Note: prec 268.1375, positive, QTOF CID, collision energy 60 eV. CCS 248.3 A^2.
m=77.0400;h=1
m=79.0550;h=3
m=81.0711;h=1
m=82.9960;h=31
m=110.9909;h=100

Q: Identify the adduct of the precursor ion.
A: [M+H]+
Q: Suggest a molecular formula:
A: C14H21NO2S
Q: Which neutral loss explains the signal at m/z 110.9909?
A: C9H19NO
Q: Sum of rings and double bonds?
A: 5
Q: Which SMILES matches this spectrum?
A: CC(C)OC1CC(NC(=O)c2ccsc2)C1(C)C
